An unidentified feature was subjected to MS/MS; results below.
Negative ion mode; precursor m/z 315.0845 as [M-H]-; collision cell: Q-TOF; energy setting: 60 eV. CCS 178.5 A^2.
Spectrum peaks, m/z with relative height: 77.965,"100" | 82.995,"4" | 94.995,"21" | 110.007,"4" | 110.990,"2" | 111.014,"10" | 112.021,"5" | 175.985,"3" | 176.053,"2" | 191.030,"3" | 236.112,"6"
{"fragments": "236.112 C13H18NOS-, 112.021 C5H6NS-, 110.007 C5H4NS-, 94.995 C5H3S-, 77.965 NO2S-", "formula": "C13H20N2O3S2", "smiles": "CCC1(C)CCN(C(=O)c2sc(S(N)(=O)=O)cc2C)C1"}
